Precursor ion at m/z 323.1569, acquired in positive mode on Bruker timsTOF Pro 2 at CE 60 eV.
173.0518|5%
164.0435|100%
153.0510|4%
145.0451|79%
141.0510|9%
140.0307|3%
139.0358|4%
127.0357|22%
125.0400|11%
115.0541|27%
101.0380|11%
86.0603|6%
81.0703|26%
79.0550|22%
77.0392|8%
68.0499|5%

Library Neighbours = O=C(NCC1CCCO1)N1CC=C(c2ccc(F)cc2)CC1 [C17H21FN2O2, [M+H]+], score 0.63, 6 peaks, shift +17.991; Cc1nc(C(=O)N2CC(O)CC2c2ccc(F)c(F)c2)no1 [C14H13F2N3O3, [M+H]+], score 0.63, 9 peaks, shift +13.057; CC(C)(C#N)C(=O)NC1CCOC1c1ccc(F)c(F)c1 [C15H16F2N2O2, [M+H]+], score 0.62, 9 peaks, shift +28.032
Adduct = [M+H]+
Formula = C17H20F2N2O2
Precursor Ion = C17H21F2N2O2+
Fragments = 164.0435 C10H6F2+; 145.0451 C10H6F+; 127.0357 C7H5F2+; 101.0380 C8H5+; 81.0703 C6H9+
Smiles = O=C(NC1CC=CCC1)N1CC(O)CC1c1ccc(F)c(F)c1
